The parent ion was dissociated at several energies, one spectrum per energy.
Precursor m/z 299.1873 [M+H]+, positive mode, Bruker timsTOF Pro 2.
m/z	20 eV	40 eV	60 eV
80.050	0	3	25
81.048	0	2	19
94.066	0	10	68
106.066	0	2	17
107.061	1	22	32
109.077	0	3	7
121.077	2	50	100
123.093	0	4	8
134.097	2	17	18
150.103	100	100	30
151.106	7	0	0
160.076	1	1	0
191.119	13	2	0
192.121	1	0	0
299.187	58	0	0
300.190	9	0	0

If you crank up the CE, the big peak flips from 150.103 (C8H12N3+) to 121.077 (C7H9N2+).
{"fragments": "191.119 C11H15N2O+, 150.103 C8H12N3+, 134.097 C9H12N+, 121.077 C7H9N2+, 107.061 C6H7N2+, 106.066 C7H8N+, 94.066 C6H8N+, 80.050 C5H6N+", "formula": "C17H22N4O", "smiles": "CCN(C(=O)CN1Cc2c[nH]nc2C(C)C1)c1ccccc1"}
